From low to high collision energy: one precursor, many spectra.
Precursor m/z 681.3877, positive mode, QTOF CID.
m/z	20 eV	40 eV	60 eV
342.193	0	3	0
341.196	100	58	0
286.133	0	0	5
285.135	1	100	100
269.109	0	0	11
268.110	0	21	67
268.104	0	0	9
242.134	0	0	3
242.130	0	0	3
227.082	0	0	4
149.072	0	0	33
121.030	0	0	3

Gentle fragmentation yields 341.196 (C19H25N4O2+) as the main ion, while stronger fragmentation makes 285.135 (C15H17N4O2+) the main ion.
Q: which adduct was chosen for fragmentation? [2M+H]+
Note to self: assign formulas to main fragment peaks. 341.196 C19H25N4O2+, 285.135 C15H17N4O2+, 268.110 C15H14N3O2+, 149.072 C8H9N2O+
Assigned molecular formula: C19H24N4O2
Please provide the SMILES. CCc1nc(C)ncc1C(=O)Nc1ccc(C(=O)NC(C)(C)C)cc1
